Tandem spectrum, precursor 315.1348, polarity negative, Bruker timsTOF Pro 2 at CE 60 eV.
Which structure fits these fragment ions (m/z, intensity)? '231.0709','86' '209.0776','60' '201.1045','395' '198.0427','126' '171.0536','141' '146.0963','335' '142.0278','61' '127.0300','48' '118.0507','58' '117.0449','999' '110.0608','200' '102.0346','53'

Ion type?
[M-H]-
Determine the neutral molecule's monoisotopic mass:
316.1423
What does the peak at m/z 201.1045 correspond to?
C12H13N2O-
MolecularFormula:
C17H20N2O4
Rings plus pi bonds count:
9
2D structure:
CC(C)c1cnc(-c2ccc(NC(=O)C3COCCO3)cc2)o1
